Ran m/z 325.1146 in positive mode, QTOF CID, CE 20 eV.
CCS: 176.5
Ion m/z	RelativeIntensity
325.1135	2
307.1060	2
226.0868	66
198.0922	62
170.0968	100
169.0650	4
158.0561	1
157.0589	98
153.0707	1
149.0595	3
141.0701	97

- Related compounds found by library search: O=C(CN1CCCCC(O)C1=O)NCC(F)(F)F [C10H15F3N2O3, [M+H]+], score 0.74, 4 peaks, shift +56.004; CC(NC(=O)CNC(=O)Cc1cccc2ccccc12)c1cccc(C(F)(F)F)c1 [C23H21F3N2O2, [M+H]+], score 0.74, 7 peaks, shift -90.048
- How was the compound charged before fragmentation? [M+H]+
- MONOISOTOPIC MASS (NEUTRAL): 324.1086
- What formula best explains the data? C16H15F3N2O2
- Annotate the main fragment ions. 226.0868 C14H12NO2+, 170.0968 C12H12N+, 169.0650 C12H9O+, 157.0589 C4H8F3N2O+, 141.0701 C11H9+
- Anyone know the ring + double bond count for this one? 9
- Key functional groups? amide, benzene ring, trifluoromethyl
- Name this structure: 2-[2-(naphthalen-2-yl)acetamido]-N-(2,2,2-trifluoroethyl)acetamide
- Annotated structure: FC(F)(F)CNC(=O)CNC(=O)Cc1ccc2ccccc2c1
